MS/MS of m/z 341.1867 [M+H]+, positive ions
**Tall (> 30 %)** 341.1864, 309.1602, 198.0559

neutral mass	340.1787
formula	C20H24N2O3
fragments	309.1602 C19H21N2O2+, 198.0559 C12H8NO2+
neutral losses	CH4O (methanol) to 309.1602
groups	amide; methoxy; benzene ring; pyridine
smiles	c1ccc(Oc2cccnc2C(=O)N2CCCCC(COC)C2)cc1
instrument	Bruker timsTOF Pro 2
collision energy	20 eV
ccs	178.9
